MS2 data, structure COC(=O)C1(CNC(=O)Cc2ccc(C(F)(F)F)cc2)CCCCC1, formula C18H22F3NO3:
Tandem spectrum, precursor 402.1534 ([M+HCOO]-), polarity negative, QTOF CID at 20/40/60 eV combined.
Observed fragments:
# s (above 30% of base peak)
159.0428 [C8H6F3-]	324.1216 [C17H17F3NO2-]	356.1479 [C18H21F3NO3-]
Ion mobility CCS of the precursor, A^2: 190.6
